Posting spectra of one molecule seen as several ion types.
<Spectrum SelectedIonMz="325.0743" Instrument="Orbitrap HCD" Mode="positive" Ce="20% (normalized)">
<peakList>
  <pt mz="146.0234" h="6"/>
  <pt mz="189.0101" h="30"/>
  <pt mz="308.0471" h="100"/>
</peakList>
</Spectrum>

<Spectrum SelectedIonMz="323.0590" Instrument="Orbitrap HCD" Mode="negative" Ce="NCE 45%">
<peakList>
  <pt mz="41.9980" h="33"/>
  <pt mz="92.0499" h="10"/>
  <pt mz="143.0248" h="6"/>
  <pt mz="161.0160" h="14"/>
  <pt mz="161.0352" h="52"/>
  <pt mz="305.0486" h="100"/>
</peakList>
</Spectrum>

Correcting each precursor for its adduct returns 324.0670 from 325.0743 as [M+H]+; 324.0663 from 323.0590 as [M-H]-.
Q: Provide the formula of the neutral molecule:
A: C18H13ClN2O2
Q: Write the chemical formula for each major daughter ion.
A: from the [M+H]+ precursor, 308.0471 C18H11ClNO2+, 189.0101 C11H6ClO+, 146.0234 C8H4NO2+
Q: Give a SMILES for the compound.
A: NC(=O)c1ccccc1NC(=O)c1cccc2c(Cl)cccc12
